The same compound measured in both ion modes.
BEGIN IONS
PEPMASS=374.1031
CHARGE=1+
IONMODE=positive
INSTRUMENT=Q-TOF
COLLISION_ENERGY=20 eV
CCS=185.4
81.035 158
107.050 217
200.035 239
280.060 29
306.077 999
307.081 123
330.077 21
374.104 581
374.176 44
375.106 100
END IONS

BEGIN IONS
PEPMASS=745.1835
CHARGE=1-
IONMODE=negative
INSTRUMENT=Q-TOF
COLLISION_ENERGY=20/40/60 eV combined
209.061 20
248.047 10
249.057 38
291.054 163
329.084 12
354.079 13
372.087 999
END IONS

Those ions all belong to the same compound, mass 373.0958 from 374.1031 as [M+H]+, 373.0954 from 745.1835 as [2M-H]-.
Anyone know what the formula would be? C22H15NO5. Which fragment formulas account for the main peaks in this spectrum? from the [M+H]+ precursor, 306.077 C18H12NO4+, 200.035 C11H6NO3+, 107.050 C7H7O+, 81.035 C5H5O+. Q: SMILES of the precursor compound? O=C1c2oc3ccccc3c(=O)c2C(c2cccc(O)c2)N1Cc1ccco1. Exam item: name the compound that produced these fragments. 2-[(furan-2-yl)methyl]-1-(3-hydroxyphenyl)-1H,2H,3H,9H-chromeno[2,3-c]pyrrole-3,9-dione.
